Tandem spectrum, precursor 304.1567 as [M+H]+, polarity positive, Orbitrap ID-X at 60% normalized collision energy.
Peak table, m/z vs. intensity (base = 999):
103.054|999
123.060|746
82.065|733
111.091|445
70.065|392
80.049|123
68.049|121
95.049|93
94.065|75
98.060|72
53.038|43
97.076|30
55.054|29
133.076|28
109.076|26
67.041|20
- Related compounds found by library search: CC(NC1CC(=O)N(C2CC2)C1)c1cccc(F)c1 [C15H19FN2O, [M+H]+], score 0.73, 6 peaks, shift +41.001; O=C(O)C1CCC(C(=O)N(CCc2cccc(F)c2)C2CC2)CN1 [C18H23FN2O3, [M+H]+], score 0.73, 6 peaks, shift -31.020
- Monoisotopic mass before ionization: 303.1495
- Anyone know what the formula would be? C15H18FN5O
- Interpreted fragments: 123.060 C8H8F+; 111.091 C6H11N2+; 103.054 C8H7+; 82.065 C5H8N+; 70.065 C4H8N+
- What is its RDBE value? 9
- Structural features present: amide; benzene ring; aryl fluoride
- Elucidated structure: CC(NC(=O)C1CCNc2c1nnn2C)c1ccc(F)cc1
